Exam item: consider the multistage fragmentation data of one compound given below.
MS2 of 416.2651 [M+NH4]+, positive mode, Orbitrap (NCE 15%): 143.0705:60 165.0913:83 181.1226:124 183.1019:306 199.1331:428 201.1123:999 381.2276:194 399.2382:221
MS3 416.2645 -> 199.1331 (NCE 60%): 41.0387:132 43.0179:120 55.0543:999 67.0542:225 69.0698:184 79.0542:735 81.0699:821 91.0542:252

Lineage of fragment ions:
C21H38NO7+ -(C10H19NO4)-> C11H19O3+
1. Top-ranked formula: C21H34O7
2. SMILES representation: CCC(CC1CCC(C(C)C(=O)O)O1)OC(=O)C(C)C1CCC(CC(C)=O)O1
